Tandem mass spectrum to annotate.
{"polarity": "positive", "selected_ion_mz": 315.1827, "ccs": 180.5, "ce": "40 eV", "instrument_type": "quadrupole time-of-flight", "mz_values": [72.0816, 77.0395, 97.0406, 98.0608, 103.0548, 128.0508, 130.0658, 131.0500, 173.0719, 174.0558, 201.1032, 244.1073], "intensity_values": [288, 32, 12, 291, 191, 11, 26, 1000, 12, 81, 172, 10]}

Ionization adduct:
[M+H]+
The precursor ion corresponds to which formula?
C17H23N4O2+
Fragment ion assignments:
201.1032 C12H13N2O+, 131.0500 C9H7O+, 103.0548 C8H7+, 98.0608 C5H8NO+, 77.0395 C6H5+, 72.0816 C4H10N+
Elemental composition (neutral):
C17H22N4O2
Moieties:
urea, benzene ring, pyrrolidine
Write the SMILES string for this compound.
CCc1noc(-c2ccc(CCNC(=O)N3CCCC3)cc2)n1
